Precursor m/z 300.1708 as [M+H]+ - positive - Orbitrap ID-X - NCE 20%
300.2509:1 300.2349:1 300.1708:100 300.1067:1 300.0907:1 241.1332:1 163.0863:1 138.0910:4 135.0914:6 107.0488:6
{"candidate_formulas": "C17H21N3O2 (+0.5 ppm), C11H27Cl2N5 (-2.8 ppm), C12H22ClN7 (+3.3 ppm); 11 CHNOPSFCl formulas within 5 ppm", "formula": "C17H21N3O2", "smiles": "CN(Cc1cccc(O)c1)C(=O)C1CCc2cnn(C)c2C1"}
